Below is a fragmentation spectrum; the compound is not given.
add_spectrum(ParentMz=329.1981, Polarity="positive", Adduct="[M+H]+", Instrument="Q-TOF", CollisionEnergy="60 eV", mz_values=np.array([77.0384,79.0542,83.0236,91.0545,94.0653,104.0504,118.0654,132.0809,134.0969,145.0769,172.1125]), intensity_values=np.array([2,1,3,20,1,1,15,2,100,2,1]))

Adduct [M+H]+ -> M = 329.1981 - 1.0073 = 328.1908 Da
Accurate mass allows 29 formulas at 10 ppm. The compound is C18H24N4O2 (+2.7 ppm, 9 rings plus double bonds).
Observed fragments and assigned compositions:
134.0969 C9H12N+, loss of C9H13N3O2
118.0654 C8H8N+, loss of C10H17N3O2
91.0545 C7H7+, loss of C11H18N4O2; benzyl/tropylium
This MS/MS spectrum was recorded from Cc1noc(C2CCCN(C(=O)C(c3ccccc3)N(C)C)C2)n1, which has the formula C18H24N4O2.
